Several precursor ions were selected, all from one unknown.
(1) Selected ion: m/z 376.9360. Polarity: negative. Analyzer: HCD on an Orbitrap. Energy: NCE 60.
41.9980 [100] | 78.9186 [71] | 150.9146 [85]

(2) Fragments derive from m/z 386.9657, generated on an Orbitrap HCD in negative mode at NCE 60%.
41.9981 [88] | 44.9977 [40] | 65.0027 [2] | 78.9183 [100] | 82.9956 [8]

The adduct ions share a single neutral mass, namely 341.9666 from 376.9360 as [M+Cl]-, 341.9675 from 386.9657 as [M+HCOO]-.
FORMULA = C12H11BrN2O3S
FRAGMENTS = from the [M+HCOO]- precursor, 82.9956 C4H3S-, 78.9183 Br-, 41.9981 CNO-
SMILES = O=C(NCCNC(=O)c1cccs1)c1ccc(Br)o1
